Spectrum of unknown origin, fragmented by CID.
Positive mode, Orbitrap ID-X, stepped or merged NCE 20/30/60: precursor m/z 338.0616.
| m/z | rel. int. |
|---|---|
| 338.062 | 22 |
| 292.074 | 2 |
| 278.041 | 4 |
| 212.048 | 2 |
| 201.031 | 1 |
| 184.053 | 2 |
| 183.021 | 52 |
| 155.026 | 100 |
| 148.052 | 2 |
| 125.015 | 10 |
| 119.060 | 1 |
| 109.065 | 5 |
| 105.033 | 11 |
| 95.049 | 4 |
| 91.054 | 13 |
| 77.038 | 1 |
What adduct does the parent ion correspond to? [M+H]+
Give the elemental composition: C16H16ClNO3S
Compound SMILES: O=C(OC)C(c1ccccc1Cl)N1CCC2SC(=O)C=C2C1
Exam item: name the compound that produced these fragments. clopidogrel thiolactone
